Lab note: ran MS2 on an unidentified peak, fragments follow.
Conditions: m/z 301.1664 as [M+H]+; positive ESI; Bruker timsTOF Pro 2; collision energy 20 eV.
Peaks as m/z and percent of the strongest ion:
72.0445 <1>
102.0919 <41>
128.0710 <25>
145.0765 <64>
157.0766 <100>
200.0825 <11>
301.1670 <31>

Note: [M+H]+ assumed; M = 301.1664 - 1.0073 = 300.1591 Da.
Candidate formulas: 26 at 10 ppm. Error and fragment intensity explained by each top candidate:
C9H20N10S -0.6 ppm, 44%
C16H20N4O2 +1.7 ppm, 100%
C8H24N6O4S +3.8 ppm, 63%
C9H17FN10O +6.8 ppm, 100%
C14H19F3N4 +9.8 ppm, 48%
Result: C16H20N4O2 (+1.7 ppm, RDBE 9). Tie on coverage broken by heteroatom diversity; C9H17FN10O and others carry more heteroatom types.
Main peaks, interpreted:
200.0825 C11H10N3O+, loss of C5H11NO
157.0766 C10H9N2+, loss of C6H12N2O2
145.0765 C9H9N2+, loss of C7H12N2O2
128.0710 C6H10NO2+, loss of C10H11N3
102.0919 C5H12NO+, loss of C11H9N3O
Matched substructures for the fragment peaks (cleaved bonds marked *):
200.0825 *C(=O)NCc1ccc(-c2ccn[nH]2)cc1
157.0766 *Cc1ccc(-c2ccn[nH]2)cc1
145.0765 *c1ccc(-c2ccn[nH]2)cc1
128.0710 *C(=O)N1CCOCC1C
Confirmed: CC1COCCN1C(=O)NCc1ccc(-c2ccn[nH]2)cc1 (C16H20N4O2).
